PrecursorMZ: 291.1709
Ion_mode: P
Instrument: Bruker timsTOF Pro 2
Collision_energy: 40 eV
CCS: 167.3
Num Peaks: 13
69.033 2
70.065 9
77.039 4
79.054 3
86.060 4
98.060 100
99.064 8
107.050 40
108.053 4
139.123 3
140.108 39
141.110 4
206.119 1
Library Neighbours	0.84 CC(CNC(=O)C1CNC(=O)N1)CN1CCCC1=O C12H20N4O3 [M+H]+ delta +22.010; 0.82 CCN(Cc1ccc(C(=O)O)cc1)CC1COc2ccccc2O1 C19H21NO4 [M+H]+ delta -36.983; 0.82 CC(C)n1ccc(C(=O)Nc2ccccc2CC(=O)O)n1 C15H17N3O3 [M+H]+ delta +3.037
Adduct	[M+H]+
Candidate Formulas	C16H22N2O3 (+2.0 ppm), C11H23ClN6O (+5.0 ppm), C9H19FN8O2 (+7.3 ppm); 14 CHNOPSFCl formulas within 10 ppm
Formula	C16H22N2O3
Fragments	140.108 C8H14NO+, 107.050 C7H7O+, 98.060 C5H8NO+
Diagnostic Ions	77.039 = phenyl; 70.065 = pyrrolinium (proline/pyrrolidine immonium)
Smiles	CC(CCN1CCCC1=O)NC(=O)Cc1ccccc1O
Name	2-(2-hydroxyphenyl)-N-[4-(2-oxopyrrolidin-1-yl)butan-2-yl]acetamide
